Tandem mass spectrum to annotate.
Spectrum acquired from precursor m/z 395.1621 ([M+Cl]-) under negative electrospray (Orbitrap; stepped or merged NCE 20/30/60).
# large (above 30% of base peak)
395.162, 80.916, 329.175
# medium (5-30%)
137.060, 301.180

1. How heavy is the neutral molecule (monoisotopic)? 360.1937
2. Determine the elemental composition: C21H28O5
3. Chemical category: Steroids and steroid derivatives / Hydroxysteroids
4. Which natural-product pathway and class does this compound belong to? Terpenoids > Steroids
5. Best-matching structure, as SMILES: CC12CCC(=O)C=C1CCC1C2C(=O)CC2(C)C1CCC2(O)C(=O)CO
6. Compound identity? cortisone
7. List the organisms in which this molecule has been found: Homo sapiens
